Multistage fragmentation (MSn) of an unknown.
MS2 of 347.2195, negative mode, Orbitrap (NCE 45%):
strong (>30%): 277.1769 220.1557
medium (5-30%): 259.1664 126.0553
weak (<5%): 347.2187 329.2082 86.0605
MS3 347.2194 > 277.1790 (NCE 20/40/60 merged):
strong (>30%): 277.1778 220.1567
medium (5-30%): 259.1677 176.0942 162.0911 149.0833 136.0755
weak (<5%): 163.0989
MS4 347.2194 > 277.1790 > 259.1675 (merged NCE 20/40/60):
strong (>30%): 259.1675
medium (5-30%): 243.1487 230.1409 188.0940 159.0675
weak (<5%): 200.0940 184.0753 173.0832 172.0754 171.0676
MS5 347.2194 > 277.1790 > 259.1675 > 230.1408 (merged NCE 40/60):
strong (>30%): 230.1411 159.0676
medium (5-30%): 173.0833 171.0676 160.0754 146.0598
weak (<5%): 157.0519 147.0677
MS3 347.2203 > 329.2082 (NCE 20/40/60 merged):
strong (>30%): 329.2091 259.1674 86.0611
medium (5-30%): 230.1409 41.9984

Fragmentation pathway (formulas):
C17H27N6O2- -(C4H6O)-> C13H21N6O- -(H2O)-> C13H19N6- -(CH3N)-> C12H16N5-
C17H27N6O2- -(H2O)-> C17H25N6O-
ADDUCT: [M-H]-
FORMULA: C17H28N6O2
SMILES: c1(N2CCN(C)CC2)nc(C)c(NC(=O)CNC(=O)CCC)c(C)n1
